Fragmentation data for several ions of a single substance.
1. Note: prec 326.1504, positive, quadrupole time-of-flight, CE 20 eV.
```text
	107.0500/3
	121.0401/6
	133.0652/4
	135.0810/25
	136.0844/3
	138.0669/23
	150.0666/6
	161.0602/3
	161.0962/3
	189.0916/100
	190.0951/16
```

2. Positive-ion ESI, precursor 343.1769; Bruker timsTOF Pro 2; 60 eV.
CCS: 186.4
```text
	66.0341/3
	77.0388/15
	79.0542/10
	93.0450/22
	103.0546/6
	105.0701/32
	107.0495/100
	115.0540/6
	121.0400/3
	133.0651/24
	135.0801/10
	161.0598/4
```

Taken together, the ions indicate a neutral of 342.1697 from 326.1504 as [M+H-NH3]+; 342.1696 from 343.1769 as [M+H]+.
Q: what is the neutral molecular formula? C18H22N4O3. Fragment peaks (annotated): from the [M+H]+ precursor, 133.0651 C9H9O+, 107.0495 C7H7O+, 105.0701 C8H9+, 93.0450 C5H5N2+, 77.0388 C6H5+. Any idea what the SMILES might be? CCOc1ccc(CC(CNC(=O)c2cnc(C)cn2)C(N)=O)cc1.
